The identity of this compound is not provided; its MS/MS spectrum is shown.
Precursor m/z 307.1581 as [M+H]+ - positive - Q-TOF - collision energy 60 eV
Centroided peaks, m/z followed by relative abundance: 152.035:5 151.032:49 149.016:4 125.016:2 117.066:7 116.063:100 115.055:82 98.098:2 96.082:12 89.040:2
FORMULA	C17H23ClN2O
SMILES	O=C(CC1CCCNCC1)NC1CCc2cc(Cl)ccc21
